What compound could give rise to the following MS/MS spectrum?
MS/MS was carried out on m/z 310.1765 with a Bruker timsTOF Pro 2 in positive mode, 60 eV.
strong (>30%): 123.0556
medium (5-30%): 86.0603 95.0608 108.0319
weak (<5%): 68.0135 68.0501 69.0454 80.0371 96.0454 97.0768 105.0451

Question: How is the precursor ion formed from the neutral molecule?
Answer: [M+H]+
Question: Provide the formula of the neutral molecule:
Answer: C15H23N3O4
Question: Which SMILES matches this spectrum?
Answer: CCc1c(C(=O)N2CCOC(C(=O)O)C2)cnn1C(C)(C)C
